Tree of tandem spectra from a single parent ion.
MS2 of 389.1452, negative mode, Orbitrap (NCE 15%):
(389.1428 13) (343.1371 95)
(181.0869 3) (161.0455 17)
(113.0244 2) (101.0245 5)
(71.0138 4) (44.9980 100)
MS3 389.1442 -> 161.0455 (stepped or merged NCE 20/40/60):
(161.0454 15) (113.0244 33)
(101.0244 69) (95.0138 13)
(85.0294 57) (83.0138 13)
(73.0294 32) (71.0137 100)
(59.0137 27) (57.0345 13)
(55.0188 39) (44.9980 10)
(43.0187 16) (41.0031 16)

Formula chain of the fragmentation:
C17H25O10- -(C11H16O5)-> C6H9O5-
Ion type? [M+HCOO]-. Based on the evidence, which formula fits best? C16H24O8. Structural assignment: C(O)C1OC(OC(C)C(O)c2ccc(OC)cc2)C(O)C(O)C1O. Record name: (-)-erythro-Anethole glycol 2-glucoside.
